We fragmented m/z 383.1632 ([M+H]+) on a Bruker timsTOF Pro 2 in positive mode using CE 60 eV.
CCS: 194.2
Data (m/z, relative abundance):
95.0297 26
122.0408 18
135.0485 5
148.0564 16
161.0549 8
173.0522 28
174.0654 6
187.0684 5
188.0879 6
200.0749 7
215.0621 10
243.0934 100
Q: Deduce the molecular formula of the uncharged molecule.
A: C19H19FN6O2
Q: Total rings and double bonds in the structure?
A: 13
Q: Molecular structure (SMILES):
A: O=C(c1nn(-c2cccc(F)c2)c2c1CCCC2)N1CCn2c(n[nH]c2=O)C1
